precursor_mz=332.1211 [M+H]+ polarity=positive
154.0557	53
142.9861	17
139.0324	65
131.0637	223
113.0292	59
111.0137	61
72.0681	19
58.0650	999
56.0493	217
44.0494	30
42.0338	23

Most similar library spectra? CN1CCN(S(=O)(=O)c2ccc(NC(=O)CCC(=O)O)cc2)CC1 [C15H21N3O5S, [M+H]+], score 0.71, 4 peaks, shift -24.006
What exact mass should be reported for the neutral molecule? 331.1137
Possible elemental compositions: C12H27ClNO3PS (+0.1 ppm), C12H21N5O2S2 (+0.5 ppm), C11H23ClFN3O3S (+1.7 ppm), C9H19F2N5O4S (+3.8 ppm); 29 CHNOPSFCl formulas within 5 ppm
Formula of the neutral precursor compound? C12H21N5O2S2
IHD? 5
To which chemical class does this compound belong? Azoles / Thiazoles
Please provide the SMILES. CNC(=C[N+](=O)[O-])NCCSCc1csc(CN(C)C)n1
Which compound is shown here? Axid Ar
Instrument: Orbitrap ID-X
Collision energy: 60% (normalized)
